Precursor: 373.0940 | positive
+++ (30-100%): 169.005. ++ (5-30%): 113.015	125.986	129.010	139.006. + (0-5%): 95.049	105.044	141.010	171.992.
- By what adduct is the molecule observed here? [M+H]+
- Proposed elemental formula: C19H17ClN2O4
- Annotated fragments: 169.005 C8H6ClO2+, 129.010 C6H6ClO+, 125.986 C6H3ClO+
- Identify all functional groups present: amide, methoxy, benzene ring, aryl chloride
- What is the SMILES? COc1cccc(-c2cc(CNC(=O)c3cc(Cl)ccc3OC)no2)c1
- Which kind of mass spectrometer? Orbitrap ID-X
- Which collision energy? NCE 60%
